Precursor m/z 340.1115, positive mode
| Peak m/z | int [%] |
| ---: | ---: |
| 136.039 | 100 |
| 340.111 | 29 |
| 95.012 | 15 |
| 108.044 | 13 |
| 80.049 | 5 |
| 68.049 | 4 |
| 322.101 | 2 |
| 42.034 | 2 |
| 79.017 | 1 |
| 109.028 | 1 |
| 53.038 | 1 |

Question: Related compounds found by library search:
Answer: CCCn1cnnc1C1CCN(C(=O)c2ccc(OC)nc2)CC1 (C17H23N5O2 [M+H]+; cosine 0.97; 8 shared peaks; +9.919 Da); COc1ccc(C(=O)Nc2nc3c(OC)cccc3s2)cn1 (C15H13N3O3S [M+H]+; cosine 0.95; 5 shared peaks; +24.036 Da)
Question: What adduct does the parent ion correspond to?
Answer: [M+H]+
Question: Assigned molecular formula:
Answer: C18H17N3O2S
Question: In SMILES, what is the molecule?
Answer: c1cc(C)ccc1-c1nc(NC(=O)c2ccc(=O)n(C)c2)sc1C
Question: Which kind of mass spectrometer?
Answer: Orbitrap ID-X
Question: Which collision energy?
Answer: merged NCE 20/30/60
